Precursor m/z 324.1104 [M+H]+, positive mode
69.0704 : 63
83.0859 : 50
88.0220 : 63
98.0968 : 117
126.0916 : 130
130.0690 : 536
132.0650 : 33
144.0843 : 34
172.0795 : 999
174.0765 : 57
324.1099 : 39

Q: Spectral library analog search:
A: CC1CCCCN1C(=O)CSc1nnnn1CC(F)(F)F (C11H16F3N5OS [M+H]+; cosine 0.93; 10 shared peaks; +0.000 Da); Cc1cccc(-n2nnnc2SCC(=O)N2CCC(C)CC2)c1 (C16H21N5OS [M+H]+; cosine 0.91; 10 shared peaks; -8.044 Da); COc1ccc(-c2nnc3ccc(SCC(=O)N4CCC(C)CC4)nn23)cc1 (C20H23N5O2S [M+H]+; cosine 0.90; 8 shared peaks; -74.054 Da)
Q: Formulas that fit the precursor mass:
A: C11H16F3N5OS (+1.1 ppm), C13H22FNO3S2 (+1.9 ppm), C10H18ClF4N3O2 (+2.3 ppm); 54 CHNOPSFCl formulas within 10 ppm
Q: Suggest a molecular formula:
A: C11H16F3N5OS
Q: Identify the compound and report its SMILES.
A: CC1CCN(C(=O)CSc2nnnn2CC(F)(F)F)CC1
Q: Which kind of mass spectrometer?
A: Bruker timsTOF Pro 2
Q: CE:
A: stepped 20/40/60 eV
Q: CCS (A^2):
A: 167.4
